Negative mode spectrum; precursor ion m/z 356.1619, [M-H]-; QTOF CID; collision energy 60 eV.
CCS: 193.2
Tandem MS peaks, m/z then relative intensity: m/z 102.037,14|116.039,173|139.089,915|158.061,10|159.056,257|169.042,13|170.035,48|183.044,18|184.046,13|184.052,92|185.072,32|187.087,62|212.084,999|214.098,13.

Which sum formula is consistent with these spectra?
C19H23N3O4
Assigned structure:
C1CCC(C(=O)O)N1C(=O)c1cccc(-c2noc(CC(C)(C)C)n2)c1
